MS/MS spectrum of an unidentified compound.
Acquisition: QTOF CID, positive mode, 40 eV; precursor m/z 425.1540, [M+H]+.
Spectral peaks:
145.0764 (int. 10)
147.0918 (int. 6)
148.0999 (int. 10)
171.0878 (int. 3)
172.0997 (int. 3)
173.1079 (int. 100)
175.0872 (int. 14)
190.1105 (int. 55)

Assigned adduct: [M+H]+. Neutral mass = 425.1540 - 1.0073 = 424.1467 Da.
Elemental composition C23H24N2O4S (+2.5 ppm, RDBE 13), picked from 215 formulas within 10 ppm.
Fragment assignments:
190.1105 C11H14N2O+, loss of C12H11O3S
175.0872 C10H11N2O+, loss of C13H14O3S
173.1079 C11H13N2+, loss of C12H12O4S
148.0999 C9H12N2+, loss of C14H13O4S
145.0764 C9H9N2+, loss of C14H16O4S
Rough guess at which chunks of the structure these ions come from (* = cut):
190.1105 *N1CCCc2cccc(NC(C)=O)c21
175.0872 *C(=O)Nc1cccc2c1N(*)CCC2
148.0999 *Nc1cccc2c1N(*)CCC2
145.0764 *Nc1cccc2c1N(*)CCC2
Here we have N-{1-[(4-ethoxynaphthalen-1-yl)sulfonyl]-1,2,3,4-tetrahydroquinolin-8-yl}acetamide, C23H24N2O4S, whose SMILES is CCOc1ccc(S(=O)(=O)N2CCCc3cccc(NC(C)=O)c32)c2ccccc12.
